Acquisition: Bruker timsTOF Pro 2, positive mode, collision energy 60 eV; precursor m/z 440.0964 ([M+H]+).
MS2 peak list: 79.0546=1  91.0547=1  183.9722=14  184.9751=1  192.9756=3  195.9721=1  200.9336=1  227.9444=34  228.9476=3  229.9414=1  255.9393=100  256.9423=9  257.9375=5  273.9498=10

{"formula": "C20H23Cl2N3O2S", "rdbe": "10", "groups": "amide, primary amine, benzene ring, piperidine, thiazole, aryl chloride", "smiles": "NC1CCOC(C2CCCN(C(=O)c3csc(-c4ccc(Cl)cc4Cl)n3)C2)C1", "name": "2-{1-[2-(2,4-dichlorophenyl)-1,3-thiazole-4-carbonyl]piperidin-3-yl}oxan-4-amine"}
